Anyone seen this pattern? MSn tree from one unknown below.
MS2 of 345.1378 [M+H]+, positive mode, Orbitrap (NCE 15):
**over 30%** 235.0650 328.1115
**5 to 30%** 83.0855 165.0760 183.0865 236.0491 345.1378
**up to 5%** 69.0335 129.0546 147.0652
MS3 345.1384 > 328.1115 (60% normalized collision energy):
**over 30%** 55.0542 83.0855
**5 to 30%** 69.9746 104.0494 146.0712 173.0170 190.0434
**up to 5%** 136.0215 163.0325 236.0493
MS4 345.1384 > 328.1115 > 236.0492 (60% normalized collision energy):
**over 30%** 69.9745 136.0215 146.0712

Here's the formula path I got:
C17H21N4O2S+ -(H3N)-> C17H18N3O2S+ -(C7H8)-> C10H10N3O2S+
{"formula": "C17H20N4O2S", "smiles": "NC(=O)c1nc(Nc2ccccc2)sc1NC(=O)C1CCCCC1"}
